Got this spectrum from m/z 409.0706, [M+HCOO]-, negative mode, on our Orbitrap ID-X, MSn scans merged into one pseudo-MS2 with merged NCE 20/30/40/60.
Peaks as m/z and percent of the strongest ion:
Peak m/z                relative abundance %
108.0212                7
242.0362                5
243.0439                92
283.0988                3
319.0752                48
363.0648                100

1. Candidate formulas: C19H13ClN4O2 (-0.8 ppm), C11H19F2O9P (-3.0 ppm), C12H10ClFN10O (+3.4 ppm); 71 CHNOPSFCl formulas within 5 ppm
2. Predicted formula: C19H13ClN4O2
3. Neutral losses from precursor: CH2O2 (formic acid from the adduct) to 363.0648
4. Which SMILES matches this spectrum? c1cn2c(Nc3cccc(C(=O)O)c3)c(-c3cccc(Cl)c3)nc2cn1
